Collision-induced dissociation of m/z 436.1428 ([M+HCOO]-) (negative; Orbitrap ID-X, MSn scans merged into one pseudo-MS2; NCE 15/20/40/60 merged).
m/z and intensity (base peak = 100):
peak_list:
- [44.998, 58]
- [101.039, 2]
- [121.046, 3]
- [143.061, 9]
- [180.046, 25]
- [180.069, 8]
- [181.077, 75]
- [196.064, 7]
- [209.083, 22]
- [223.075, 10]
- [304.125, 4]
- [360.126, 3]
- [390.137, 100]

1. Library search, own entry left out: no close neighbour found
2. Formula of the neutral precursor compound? C21H18FN5O2
3. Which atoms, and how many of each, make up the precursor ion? C22H19FN5O4-
4. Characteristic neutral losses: CH2O2 (formic acid from the adduct) to 390.137
5. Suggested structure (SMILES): Cc1c(C(=O)NC(CO)c2ccc(F)cc2)nnn1-c1cccc2cnccc12
